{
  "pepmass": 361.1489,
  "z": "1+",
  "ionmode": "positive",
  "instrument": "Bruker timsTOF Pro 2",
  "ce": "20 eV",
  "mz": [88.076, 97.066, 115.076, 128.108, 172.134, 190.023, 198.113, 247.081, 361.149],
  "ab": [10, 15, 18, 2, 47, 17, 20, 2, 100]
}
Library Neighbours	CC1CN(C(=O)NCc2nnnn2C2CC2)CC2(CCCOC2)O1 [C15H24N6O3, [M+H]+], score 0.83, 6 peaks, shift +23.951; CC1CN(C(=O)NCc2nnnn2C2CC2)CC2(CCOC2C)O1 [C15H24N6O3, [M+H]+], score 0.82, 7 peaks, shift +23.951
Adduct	[M+H]+
Neutral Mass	360.1409
Formula	C15H19F3N4O3
Precursor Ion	C15H20F3N4O3+
Smiles	CC1CN(C(=O)Nc2ccc(C(F)(F)F)nn2)CC2(CCOC2C)O1
